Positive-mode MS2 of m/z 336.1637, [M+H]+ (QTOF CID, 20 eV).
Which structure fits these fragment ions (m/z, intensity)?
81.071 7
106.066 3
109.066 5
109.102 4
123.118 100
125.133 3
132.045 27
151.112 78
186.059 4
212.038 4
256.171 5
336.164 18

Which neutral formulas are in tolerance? C11H25N7OS2 (+0.7 ppm), C15H26FNO4S (-0.7 ppm), C18H25NO3S (+2.7 ppm), C18H22FNO4 (+9.4 ppm); 34 CHNOPSFCl formulas within 10 ppm
MolecularFormula: C18H25NO3S
Deduce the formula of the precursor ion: C18H26NO3S+
Peak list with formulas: 256.171 C17H22NO+; 186.059 C8H12NO2S+; 151.112 C10H15O+; 132.045 C8H6NO+; 123.118 C9H15+; 109.102 C8H13+; 109.066 C7H9O+; 81.071 C6H9+
Q: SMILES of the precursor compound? c1cccc(NC(=O)C2C(C=C(C)C)C2(C)C)c1CS(C)(=O)=O
